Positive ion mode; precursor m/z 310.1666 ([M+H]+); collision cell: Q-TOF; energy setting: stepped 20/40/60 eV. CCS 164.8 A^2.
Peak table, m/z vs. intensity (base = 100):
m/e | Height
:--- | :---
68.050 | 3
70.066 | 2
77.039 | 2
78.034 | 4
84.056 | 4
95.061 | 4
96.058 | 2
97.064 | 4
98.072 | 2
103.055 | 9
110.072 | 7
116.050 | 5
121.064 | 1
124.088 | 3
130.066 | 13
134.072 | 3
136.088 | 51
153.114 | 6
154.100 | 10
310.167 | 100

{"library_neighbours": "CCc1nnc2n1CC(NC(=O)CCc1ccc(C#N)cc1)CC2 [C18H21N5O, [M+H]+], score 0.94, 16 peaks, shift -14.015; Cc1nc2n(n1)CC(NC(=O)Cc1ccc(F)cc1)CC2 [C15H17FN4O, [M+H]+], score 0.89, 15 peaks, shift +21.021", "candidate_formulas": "C17H19N5O (+1.2 ppm), C13H24FNO6 (+1.8 ppm), C9H23N7O3S (+3.3 ppm), C13H27NO5S (-5.4 ppm), C11H24ClN5O3 (+8.3 ppm); 21 CHNOPSFCl formulas within 10 ppm", "formula": "C17H19N5O", "fragments": "136.088 C7H10N3+, 130.066 C9H8N+, 103.055 C8H7+", "name": "3-(4-cyanophenyl)-N-{3-methyl-5H,6H,7H,8H-[1,2,4]triazolo[4,3-a]pyridin-6-yl}propanamide", "smiles": "Cc1nnc2n1CC(NC(=O)CCc1ccc(C#N)cc1)CC2"}
